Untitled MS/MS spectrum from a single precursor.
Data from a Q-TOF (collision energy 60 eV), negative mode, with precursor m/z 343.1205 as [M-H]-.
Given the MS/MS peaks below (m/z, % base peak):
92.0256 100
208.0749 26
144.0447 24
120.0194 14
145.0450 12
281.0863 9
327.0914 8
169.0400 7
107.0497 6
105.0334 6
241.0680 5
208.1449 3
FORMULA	C20H16N4O2
GROUPS	amide, methoxy, benzene ring, imidazole, pyrimidine
SMILES	COc1ccc(C(=O)Nc2c(-c3ccccc3)nc3ncccn23)cc1
